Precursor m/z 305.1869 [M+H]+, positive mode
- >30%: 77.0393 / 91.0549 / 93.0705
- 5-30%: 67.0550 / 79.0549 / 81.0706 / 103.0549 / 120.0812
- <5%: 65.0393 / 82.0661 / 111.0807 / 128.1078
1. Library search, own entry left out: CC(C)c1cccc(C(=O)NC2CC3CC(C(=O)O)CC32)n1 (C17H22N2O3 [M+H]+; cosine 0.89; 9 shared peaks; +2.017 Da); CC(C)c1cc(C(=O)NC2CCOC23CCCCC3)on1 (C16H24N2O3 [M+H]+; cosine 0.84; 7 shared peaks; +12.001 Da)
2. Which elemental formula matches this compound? C17H24N2O3
3. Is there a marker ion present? 91.0549 = benzyl/tropylium, 77.0393 = phenyl
4. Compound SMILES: COC(CNC(=O)N1C2CCC1C(CO)C2)c1ccccc1
5. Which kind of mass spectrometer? Bruker timsTOF Pro 2
6. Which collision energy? 60 eV
7. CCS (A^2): 172.6
